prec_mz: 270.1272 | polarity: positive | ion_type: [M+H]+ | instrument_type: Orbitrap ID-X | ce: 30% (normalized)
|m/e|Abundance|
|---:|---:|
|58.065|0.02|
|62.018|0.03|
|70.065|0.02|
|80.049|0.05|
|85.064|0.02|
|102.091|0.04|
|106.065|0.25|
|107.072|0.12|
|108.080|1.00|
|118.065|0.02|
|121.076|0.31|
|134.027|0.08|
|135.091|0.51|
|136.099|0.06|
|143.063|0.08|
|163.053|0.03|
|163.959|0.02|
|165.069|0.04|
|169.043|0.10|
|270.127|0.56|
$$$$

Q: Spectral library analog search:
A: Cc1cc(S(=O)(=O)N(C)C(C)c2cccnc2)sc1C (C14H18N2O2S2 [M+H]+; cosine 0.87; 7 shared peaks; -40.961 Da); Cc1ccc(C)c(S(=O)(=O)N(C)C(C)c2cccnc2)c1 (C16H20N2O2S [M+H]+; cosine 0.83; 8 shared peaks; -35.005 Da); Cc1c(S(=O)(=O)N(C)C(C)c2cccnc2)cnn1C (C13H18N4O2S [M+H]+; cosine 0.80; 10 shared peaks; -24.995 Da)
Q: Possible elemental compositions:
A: C12H19N3O2S (+0.5 ppm), C12H16F5N (-1.4 ppm), C11H21ClFNO3 (+1.9 ppm), C9H20FN3O3S (-3.8 ppm), C7H14F3N7O (-4.7 ppm); 10 CHNOPSFCl formulas within 5 ppm
Q: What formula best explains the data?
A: C12H19N3O2S
Q: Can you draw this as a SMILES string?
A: CC(c1cccnc1)N(C)S(=O)(=O)N1CCCC1
